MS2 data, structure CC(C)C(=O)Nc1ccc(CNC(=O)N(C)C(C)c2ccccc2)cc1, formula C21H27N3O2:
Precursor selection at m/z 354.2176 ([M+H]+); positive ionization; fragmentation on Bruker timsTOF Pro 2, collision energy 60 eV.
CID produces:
abundant, over 30%: m/z 106.065 / 105.070
less abundant, 5 to 30%: m/z 77.039 / 79.054 / 94.065 / 103.054
